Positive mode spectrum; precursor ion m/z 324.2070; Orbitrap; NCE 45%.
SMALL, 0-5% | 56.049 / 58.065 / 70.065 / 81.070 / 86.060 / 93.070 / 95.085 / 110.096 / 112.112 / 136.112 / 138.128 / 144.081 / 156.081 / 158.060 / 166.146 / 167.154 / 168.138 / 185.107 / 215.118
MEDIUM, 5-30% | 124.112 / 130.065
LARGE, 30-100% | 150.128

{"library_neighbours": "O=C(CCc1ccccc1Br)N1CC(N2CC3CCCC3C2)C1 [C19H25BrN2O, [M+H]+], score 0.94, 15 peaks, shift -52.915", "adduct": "[M+H]+", "candidate_formulas": "C20H25N3O (-0.1 ppm), C10H23F2N9O (+1.1 ppm), C12H29N5O3S (+1.9 ppm), C17H26FN3O2 (-3.7 ppm), C13H22FN9 (+4.7 ppm); 7 CHNOPSFCl formulas within 5 ppm", "formula": "C20H25N3O", "precursor_ion": "C20H26N3O+", "smiles": "c1ccc2[nH]cc(CC(=O)N3CC(N4CC5CCCC5C4)C3)c2c1", "name": "2-(1H-indol-3-yl)-1-(3-{octahydrocyclopenta[c]pyrrol-2-yl}azetidin-1-yl)ethan-1-one"}
